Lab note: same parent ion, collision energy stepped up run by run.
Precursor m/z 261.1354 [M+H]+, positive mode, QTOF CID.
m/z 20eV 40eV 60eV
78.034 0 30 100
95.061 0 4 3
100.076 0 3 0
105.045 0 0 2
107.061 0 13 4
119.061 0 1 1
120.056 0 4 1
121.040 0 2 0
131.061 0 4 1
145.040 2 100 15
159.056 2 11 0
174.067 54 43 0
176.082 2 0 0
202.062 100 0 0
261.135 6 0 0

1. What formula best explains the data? C13H16N4O2
2. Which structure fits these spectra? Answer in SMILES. CC(C)NC(=O)CNc1cc(=O)n2ccccc2n1
